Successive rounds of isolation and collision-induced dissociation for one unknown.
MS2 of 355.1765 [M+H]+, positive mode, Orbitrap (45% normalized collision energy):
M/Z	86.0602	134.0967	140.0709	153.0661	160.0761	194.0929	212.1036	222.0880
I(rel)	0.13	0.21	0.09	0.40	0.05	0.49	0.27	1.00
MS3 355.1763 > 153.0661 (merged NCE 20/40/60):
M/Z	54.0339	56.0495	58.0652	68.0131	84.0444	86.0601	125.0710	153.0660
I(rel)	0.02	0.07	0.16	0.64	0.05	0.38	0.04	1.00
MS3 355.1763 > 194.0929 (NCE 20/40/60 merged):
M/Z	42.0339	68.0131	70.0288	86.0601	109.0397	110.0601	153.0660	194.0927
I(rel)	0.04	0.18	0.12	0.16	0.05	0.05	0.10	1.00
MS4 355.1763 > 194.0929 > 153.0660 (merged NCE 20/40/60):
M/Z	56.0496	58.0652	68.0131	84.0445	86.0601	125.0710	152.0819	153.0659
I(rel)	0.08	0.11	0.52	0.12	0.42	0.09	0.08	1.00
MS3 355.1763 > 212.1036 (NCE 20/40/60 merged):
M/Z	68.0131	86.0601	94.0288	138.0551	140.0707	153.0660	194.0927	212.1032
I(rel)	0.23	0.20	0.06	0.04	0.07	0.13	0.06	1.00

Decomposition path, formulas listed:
C19H23N4O3+ -(C10H11NO)-> C9H12N3O2+ -(C2H3N)-> C7H9N2O2+
What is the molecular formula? C19H22N4O3. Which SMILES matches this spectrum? CC1Cc2ccccc2N1C(=O)Cc1nc(=O)cc(N2CCOCC2)[nH]1.
